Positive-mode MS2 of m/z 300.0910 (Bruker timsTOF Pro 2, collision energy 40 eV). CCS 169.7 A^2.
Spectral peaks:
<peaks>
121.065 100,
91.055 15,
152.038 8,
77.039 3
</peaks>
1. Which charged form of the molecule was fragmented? [M+H]+
2. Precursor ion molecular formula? C13H18NO5S+
3. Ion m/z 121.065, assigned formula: C8H9O+
4. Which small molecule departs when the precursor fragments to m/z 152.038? C9H8O2
5. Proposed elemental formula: C13H17NO5S
6. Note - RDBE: 6
7. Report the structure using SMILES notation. COc1cccc(CC(=O)NC2CS(=O)(=O)CC2O)c1
8. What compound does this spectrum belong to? N-[(3S,4S)-4-hydroxy-1,1-dioxo-1lambda6-thiolan-3-yl]-2-(3-methoxyphenyl)acetamide
